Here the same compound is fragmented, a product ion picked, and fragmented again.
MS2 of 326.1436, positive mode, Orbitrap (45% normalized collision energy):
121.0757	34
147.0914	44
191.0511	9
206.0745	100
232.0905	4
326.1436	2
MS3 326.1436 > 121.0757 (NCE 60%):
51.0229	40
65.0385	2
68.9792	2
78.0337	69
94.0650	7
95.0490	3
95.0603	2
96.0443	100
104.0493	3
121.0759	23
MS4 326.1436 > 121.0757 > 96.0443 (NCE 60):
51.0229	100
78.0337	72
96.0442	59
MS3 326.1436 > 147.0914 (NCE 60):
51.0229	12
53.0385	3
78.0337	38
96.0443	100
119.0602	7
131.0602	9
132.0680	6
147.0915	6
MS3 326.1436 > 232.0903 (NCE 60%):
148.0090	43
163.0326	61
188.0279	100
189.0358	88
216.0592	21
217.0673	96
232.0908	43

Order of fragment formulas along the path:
C17H20N5S+ -(C10H11N3S)-> C7H9N2+
C17H20N5S+ -(C8H9N3S)-> C9H11N2+
C17H20N5S+ -(C5H6N2)-> C12H14N3S+
adduct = [M+H]+
formula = C17H19N5S
name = 6-Ethyl-4-(4-(pyridin-2-yl)piperazin-1-yl)thieno[2,3-d]pyrimidine
smiles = CCc1cc2c(N3CCN(c4ccccn4)CC3)ncnc2s1
